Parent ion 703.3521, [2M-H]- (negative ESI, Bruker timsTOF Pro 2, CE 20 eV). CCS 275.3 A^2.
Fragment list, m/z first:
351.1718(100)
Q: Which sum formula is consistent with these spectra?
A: C18H25FN2O4
